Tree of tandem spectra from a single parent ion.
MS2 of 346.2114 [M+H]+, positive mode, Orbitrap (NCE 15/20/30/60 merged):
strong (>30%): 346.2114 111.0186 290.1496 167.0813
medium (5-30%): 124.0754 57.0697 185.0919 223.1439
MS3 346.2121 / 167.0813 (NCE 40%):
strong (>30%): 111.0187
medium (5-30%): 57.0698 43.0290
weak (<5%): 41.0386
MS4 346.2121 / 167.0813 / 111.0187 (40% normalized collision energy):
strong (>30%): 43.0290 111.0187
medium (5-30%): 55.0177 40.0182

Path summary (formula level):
C19H28N3O3+, minus C11H17NO gives C8H11N2O2+, minus C4H8 gives C4H3N2O2+
Q: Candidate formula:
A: C19H27N3O3
Q: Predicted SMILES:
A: COc1cccc(NC(=O)c2cn(CC(C)C)nc2OCC(C)C)c1
